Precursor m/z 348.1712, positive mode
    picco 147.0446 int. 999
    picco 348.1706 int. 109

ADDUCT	[M+H]+
FORMULA	C21H21N3O2
SMILES	N#Cc1ccccc1N1CCCN(C(=O)c2ccc3c(c2)CCO3)CC1
INSTRUMENT	Bruker timsTOF Pro 2
COLLISION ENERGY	20 eV
CCS	181.0
